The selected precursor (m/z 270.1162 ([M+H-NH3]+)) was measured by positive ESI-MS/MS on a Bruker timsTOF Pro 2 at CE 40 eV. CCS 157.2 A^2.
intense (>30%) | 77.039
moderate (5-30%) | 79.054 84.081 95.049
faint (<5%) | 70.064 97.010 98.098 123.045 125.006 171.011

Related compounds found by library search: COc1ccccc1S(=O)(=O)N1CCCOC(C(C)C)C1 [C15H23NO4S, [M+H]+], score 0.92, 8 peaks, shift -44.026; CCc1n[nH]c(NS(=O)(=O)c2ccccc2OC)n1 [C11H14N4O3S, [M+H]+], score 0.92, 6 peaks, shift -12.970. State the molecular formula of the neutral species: C13H22N2O3S. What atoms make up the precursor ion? C13H20NO3S+. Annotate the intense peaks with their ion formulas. 84.081 C5H10N+; 79.054 C6H7+; 77.039 C6H5+. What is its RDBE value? 4. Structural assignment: COc1ccccc1S(=O)(=O)NCC(N)(CC)CC.
